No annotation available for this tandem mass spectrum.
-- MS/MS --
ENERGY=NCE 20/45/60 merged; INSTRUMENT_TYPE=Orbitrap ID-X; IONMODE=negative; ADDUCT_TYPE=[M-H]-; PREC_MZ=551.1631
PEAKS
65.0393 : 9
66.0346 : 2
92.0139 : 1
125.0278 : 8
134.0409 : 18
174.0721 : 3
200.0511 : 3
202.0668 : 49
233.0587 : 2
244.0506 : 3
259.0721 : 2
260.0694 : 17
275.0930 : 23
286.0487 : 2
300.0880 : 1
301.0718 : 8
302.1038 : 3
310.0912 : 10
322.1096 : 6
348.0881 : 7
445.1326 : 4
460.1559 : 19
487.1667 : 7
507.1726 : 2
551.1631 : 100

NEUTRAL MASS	552.1721
PRECURSOR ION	C30H21F2N6O3-
FORMULA	C30H22F2N6O3
RDBE	22
CLASS	Benzenoids > Benzene and substituted derivatives > Anilides
GROUPS	amide; benzene ring; pyridine; pyrazole; aryl fluoride
SMILES	Cc1ccc(C(=O)Nc2ccc(Oc3cc4cnn(C)c4cc3-c3cn[nH]c3)c(F)c2)c(=O)n1-c1ccc(F)cc1
NAME	Merestinib
